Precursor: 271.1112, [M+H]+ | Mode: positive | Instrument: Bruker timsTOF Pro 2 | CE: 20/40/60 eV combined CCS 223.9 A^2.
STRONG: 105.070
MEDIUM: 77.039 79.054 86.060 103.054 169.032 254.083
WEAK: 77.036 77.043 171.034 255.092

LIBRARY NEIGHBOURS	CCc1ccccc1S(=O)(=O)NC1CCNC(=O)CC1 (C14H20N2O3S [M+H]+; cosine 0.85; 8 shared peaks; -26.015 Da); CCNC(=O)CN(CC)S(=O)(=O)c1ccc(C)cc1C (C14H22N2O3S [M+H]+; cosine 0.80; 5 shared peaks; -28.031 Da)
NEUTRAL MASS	270.1038
FORMULA	C12H18N2O3S
FRAGMENTS	254.083 C12H16NO3S+; 169.032 C8H9O2S+; 105.070 C8H9+; 103.054 C8H7+; 86.060 C4H8NO+; 77.039 C6H5+
DIAGNOSTIC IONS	77.039 = phenyl
GROUPS	amide, sulfonamide, benzene ring
SMILES	Cc1ccc(C)c(S(=O)(=O)NCCCC(N)=O)c1
